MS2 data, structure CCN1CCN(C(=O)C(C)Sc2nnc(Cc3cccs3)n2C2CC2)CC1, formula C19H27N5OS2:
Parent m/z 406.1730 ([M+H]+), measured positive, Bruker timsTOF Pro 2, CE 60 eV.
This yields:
97.011 100 / 137.042 35 / 84.081 35 / 113.107 22 / 140.028 22 / 264.063 21 / 123.027 12 / 85.011 11 / 112.100 10 / 180.059 9 / 97.076 9 / 135.026 8 / 84.069 8 / 99.006 8 / 222.015 5 / 141.139 5 / 70.065 4 / 115.123 4 / 165.047 4 / 114.013 4
Ion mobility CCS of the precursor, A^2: 189.5
